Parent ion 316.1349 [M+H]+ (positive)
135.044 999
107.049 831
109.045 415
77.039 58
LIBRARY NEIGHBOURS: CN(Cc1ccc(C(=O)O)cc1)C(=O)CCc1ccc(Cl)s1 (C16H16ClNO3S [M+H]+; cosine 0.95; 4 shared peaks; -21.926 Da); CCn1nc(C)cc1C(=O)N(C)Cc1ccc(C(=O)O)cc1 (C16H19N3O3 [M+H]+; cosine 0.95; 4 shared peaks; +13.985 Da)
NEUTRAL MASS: 315.1271
CANDIDATE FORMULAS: C18H18FNO3 (+1.8 ppm), C10H25N3O4S2 (-3.3 ppm), C13H16F3N5O (-9.7 ppm); 42 CHNOPSFCl formulas within 10 ppm
FORMULA: C18H18FNO3
SMILES: CC(Cc1cccc(F)c1)C(=O)NCc1ccc(C(=O)O)cc1
NAME: 4-({2-[(3-fluorophenyl)methyl]propanamido}methyl)benzoic acid
INSTRUMENT: Bruker timsTOF Pro 2
COLLISION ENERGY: 40 eV
CCS: 176.6
